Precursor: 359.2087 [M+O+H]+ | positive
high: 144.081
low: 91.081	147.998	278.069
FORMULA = C19H26N4O2
FRAGMENTS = 144.081 C10H10N+
SMILES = Cc1cn(CC(=O)NCCC(=O)N2CCN(C)CC2)c2ccccc12
NAME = 2-(3-methyl-1H-indol-1-yl)-N-[3-(4-methylpiperazin-1-yl)-3-oxopropyl]acetamide
INSTRUMENT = Bruker timsTOF Pro 2
COLLISION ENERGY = 40 eV
CCS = 174.5
